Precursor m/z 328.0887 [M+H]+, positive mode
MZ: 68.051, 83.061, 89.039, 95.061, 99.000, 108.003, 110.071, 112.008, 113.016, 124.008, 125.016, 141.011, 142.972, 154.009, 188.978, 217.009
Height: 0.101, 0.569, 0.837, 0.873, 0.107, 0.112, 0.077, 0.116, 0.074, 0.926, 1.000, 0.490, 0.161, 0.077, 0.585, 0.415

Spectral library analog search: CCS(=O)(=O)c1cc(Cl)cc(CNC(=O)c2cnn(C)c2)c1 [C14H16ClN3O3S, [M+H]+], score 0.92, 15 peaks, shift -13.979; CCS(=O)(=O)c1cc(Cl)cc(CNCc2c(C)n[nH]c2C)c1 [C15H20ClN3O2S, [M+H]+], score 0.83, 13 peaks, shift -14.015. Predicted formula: C14H18ClN3O2S. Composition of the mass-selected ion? C14H19ClN3O2S+. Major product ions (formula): 188.978 C7H6ClO2S+, 125.016 C7H6Cl+, 124.008 C7H5Cl+, 95.061 C5H7N2+, 89.039 C7H5+. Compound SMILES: CCS(=O)(=O)c1cc(Cl)cc(CNCc2cnn(C)c2)c1. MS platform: Bruker timsTOF Pro 2. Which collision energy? 60 eV. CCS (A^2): 165.5.
